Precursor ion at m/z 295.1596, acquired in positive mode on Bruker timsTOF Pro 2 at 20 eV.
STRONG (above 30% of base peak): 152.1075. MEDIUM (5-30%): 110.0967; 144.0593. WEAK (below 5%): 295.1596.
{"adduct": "[M+H]+", "formula": "C14H22N4OS", "smiles": "n1ncn(C(C)C)c1SC(C)c1ncc(C(C)(C)C)o1", "name": "3-{[1-(5-tert-butyl-1,3-oxazol-2-yl)ethyl]sulfanyl}-4-(propan-2-yl)-4H-1,2,4-triazole"}
